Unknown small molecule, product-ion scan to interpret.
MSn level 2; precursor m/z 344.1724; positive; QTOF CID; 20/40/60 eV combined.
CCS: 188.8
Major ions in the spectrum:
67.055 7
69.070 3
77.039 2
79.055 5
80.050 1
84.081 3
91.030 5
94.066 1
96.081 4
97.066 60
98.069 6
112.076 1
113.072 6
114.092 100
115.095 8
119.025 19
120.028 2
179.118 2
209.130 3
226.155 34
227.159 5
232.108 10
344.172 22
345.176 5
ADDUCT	[M+H]+
NEUTRAL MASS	343.1644
PRECURSOR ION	C17H22N5O3+
FRAGMENTS	232.108 C12H14N3O2+; 226.155 C11H20N3O2+; 119.025 C6H3N2O+; 114.092 C6H12NO+; 113.072 C5H9N2O+; 97.066 C6H9O+; 79.055 C6H7+; 67.055 C5H7+
FORMULA	C17H21N5O3
RDBE	10
GROUPS	amide, nitrile
SMILES	o1nc(C(C)C)nc1C(NC(=O)c1cc(C#N)c[nH]1)C1CCOCC1
NAME	4-cyano-N-[(oxan-4-yl)[3-(propan-2-yl)-1,2,4-oxadiazol-5-yl]methyl]-1H-pyrrole-2-carboxamide
